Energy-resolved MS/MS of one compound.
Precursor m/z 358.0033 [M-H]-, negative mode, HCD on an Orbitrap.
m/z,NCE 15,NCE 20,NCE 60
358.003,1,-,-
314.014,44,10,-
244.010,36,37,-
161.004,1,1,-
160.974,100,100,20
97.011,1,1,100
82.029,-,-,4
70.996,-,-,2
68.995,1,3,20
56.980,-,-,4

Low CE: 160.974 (C5H5O2S2-) most intense. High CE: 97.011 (C5H5S-) most intense.
Annotate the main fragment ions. 314.014 C10H11F3NO3S2-; 244.010 C9H10NO3S2-; 160.974 C5H5O2S2-; 97.011 C5H5S-; 68.995 CF3-
MolecularFormula: C11H12F3NO5S2
Tentative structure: Cc1csc(C(=O)O)c1S(=O)(=O)N1CCC(O)(C(F)(F)F)C1
